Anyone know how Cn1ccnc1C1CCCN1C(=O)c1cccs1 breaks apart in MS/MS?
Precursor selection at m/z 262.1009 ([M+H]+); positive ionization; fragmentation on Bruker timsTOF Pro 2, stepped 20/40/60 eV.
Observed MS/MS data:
262.1015 50 = C13H16N3OS+, 135.0923 100 = C8H11N2+, 133.0764 6 = C8H9N2+, 120.0685 24 = C7H8N2+, 119.0609 12 = C7H7N2+, 110.9904 35 = C5H3OS+, 107.0608 5 = C6H7N2+, 95.0609 3 = C5H7N2+, 83.0606 3 = C4H7N2+, 82.9953 3 = C4H3S+, 81.0450 3 = C4H5N2+
Ion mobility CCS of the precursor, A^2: 156.8
